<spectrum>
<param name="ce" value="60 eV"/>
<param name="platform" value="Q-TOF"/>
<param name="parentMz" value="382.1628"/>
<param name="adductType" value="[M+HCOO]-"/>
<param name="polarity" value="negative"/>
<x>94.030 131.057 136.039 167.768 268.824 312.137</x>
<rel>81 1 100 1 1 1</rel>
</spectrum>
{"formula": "C16H23N3O5", "precursor_ion": "C17H24N3O7-", "fragments": "136.039 C7H6NO2-, 94.030 C5H4NO-", "name": "methyl 2-methyl-5-[({[1-(2-oxopyrrolidin-1-yl)propan-2-yl]carbamoyl}amino)methyl]furan-3-carboxylate", "smiles": "COC(=O)c1cc(CNC(=O)NC(C)CN2CCCC2=O)oc1C"}
